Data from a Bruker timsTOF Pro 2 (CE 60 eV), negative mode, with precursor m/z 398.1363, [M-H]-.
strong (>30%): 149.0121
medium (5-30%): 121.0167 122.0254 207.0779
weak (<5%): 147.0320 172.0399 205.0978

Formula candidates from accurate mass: C20H21N3O6 (+1.4 ppm), C10H22ClF4N7O3 (+6.8 ppm), C12H24Cl2FN9O (-7.3 ppm), C25H21NO4 (-8.7 ppm); 123 CHNOPSFCl formulas within 10 ppm. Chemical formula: C20H21N3O6. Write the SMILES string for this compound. CCN(CC(=O)Nc1ccc2c(c1)OCCO2)C(=O)Cc1ccccc1[N+](=O)[O-].
